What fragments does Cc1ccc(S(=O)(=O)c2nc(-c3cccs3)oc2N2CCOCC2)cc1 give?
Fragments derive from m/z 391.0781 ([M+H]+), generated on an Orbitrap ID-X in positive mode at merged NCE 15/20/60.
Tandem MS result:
55.0416  4%
71.0729  4%
85.0521  6%
99.0678  9%
110.9898  10%
111.0262  3%
122.0058  6%
123.0137  6%
123.0261  3%
137.0293  3%
139.0212  33%
150.0008  7%
153.0368  4%
180.0478  10%
236.0612  100%
391.0784  5%
